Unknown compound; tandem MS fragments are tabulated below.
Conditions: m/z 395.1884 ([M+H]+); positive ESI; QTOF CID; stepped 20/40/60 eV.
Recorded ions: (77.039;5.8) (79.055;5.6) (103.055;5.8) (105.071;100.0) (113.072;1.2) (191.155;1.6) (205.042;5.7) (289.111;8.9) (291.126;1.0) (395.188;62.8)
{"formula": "C22H23FN4O2", "smiles": "Cc1ccccc1CN1CCN(C(=O)c2nn(-c3ccc(F)cc3)cc2O)CC1"}
